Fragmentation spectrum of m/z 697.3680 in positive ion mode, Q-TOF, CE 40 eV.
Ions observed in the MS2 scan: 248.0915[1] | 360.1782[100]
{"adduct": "[2M+Na]+", "neutral_mass": "337.1889", "fragments": "360.1782 C18H27NNaO5+", "formula": "C18H27NO5", "rdbe": "6", "groups": "ester, imide, methoxy", "name": "3-methoxycyclohexyl 2-(1,3-dioxo-octahydro-1H-isoindol-2-yl)propanoate", "smiles": "COC1CCCC(OC(=O)C(C)N2C(=O)C3CCCCC3C2=O)C1"}
